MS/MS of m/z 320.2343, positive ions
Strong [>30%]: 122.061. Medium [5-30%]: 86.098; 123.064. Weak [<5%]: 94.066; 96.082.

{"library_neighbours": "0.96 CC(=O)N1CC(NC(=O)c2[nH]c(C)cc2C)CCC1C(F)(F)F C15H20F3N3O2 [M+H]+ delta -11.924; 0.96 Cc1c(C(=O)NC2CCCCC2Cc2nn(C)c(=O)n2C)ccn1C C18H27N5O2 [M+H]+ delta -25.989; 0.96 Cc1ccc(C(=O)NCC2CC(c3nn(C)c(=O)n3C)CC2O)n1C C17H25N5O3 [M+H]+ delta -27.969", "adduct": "[M+H]+", "formula": "C18H29N3O2", "fragments": "122.061 C7H8NO+; 86.098 C5H12N+", "smiles": "c1cc(C)n(C)c1C(=O)NCC1(N2CCCCC2)CCOCC1", "instrument": "Bruker timsTOF Pro 2", "collision_energy": "40 eV", "ccs": "178.3"}
